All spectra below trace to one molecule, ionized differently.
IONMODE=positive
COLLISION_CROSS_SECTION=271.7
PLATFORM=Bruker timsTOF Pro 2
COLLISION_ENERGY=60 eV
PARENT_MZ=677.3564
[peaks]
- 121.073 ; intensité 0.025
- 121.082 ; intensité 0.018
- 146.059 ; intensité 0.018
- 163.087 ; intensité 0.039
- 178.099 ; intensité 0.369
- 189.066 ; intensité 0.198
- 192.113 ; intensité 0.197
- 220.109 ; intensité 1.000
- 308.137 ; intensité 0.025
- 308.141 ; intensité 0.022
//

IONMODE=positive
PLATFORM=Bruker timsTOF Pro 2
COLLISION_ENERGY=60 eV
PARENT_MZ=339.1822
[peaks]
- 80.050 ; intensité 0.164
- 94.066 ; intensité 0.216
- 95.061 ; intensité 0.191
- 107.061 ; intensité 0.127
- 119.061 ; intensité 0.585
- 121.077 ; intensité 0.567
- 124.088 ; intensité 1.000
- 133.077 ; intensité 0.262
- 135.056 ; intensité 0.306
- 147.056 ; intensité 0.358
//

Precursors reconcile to 338.1746 from 677.3564 as [2M+H]+, 338.1749 from 339.1822 as [M+H]+.
{"formula": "C19H22N4O2", "fragments": "from the [2M+H]+ precursor, 220.109 C11H14N3O2+; 192.113 C10H14N3O+; 189.066 C10H9N2O2+; 178.099 C9H12N3O+; 163.087 C9H11N2O+", "smiles": "CN1C(=O)CCC(C(=O)N2Cc3ccccc3C2)C1c1cnn(C)c1"}
